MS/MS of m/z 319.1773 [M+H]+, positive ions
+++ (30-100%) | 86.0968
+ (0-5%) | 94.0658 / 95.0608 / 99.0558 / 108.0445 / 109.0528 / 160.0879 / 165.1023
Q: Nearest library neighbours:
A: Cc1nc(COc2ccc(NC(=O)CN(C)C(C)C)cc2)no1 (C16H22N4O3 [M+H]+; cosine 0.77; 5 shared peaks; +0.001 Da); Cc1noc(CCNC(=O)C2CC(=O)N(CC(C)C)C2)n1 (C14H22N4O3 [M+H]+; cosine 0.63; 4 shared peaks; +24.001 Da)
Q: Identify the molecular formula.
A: C16H22N4O3
Q: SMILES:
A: Cc1noc(COc2ccc(NC(=O)CN(C)C(C)C)cc2)n1
Q: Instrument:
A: Bruker timsTOF Pro 2
Q: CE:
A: 40 eV
Q: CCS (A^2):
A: 177.8
